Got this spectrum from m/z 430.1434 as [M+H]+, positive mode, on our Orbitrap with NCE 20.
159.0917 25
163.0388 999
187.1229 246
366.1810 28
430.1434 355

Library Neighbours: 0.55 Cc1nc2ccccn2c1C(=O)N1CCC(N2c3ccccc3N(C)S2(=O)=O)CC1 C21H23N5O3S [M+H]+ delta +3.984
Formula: C21H23N3O5S
Smiles: c1ccc2c(c1)N(C1CCN(C(=O)c3cccc4c3OCCO4)CC1)S(=O)(=O)N2C
